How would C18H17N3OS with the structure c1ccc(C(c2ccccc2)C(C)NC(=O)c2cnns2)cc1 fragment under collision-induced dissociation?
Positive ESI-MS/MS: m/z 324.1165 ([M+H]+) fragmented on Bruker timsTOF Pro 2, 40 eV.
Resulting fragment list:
[(87.0012, 100), (91.0542, 9), (117.0705, 5)]
CCS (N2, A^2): 180.7
